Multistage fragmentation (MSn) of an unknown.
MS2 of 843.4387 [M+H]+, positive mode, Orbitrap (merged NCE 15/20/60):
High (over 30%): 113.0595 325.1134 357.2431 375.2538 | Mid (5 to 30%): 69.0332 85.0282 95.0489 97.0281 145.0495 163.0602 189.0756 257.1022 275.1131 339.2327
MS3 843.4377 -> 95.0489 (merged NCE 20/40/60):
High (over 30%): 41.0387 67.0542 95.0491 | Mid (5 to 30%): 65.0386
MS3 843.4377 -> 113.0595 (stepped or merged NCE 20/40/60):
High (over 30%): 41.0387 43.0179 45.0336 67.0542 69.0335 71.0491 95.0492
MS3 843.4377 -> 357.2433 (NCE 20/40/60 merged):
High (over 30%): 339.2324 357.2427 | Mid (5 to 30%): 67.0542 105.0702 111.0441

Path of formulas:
C42H67O17+ -(C36H60O16)-> C6H7O+
C42H67O17+ -(C36H58O15)-> C6H9O2+
C42H67O17+ -(C19H34O14)-> C23H33O3+
Formula: C42H66O17. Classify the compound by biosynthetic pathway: Terpenoids / Steroids. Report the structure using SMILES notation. COC1CC(OC2CCC3(C)C(CCC4C3CCC3(C)C(C5=CC(=O)OC5)CCC43O)C2)OC(C)C1OC1OC(COC2OC(CO)C(O)C(O)C2O)C(O)C(O)C1O. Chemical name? Echujin. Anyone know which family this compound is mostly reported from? Apocynaceae.
